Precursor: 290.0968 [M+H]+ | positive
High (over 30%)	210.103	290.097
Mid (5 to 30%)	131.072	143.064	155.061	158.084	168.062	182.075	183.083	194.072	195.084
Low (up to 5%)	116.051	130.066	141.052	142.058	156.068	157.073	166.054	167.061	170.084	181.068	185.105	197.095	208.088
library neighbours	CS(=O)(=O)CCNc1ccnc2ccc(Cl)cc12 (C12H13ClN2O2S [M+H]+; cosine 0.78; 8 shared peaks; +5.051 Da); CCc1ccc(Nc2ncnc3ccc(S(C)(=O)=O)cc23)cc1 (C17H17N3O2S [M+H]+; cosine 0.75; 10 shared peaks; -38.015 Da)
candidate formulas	C22H11N (+1.3 ppm), C13H20ClNO2S (-2.8 ppm), C14H15N3O2S (+3.5 ppm), C10H15N3O7 (-5.1 ppm), C15H16NO3P (+9.5 ppm); 41 CHNOPSFCl formulas within 10 ppm
formula	C14H15N3O2S
precursor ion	C14H16N3O2S+
fragments	210.103 C13H12N3+; 194.072 C12H8N3+; 158.084 C10H10N2+; 156.068 C10H8N2+; 155.061 C10H7N2+
name	4-[(2-methanesulfonylethyl)amino]-8-methylquinoline-3-carbonitrile
smiles	Cc1cccc2c(NCCS(C)(=O)=O)c(C#N)cnc12
instrument	Bruker timsTOF Pro 2
collision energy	20/40/60 eV combined
ccs	167.0
